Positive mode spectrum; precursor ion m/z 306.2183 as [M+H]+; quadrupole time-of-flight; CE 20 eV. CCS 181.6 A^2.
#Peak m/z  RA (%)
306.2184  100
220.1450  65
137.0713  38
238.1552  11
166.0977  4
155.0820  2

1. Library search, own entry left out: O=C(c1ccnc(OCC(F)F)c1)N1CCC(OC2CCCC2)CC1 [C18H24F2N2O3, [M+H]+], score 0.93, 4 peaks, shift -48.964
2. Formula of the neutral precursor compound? C17H27N3O2
3. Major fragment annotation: 238.1552 C12H20N3O2+; 220.1450 C12H18N3O+; 166.0977 C8H12N3O+; 137.0713 C7H9N2O+
4. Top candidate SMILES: CC(C)n1cnc(C(=O)N2CCC(OC3CCCC3)CC2)c1
5. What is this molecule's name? 4-(cyclopentyloxy)-1-[1-(propan-2-yl)-1H-imidazole-4-carbonyl]piperidine
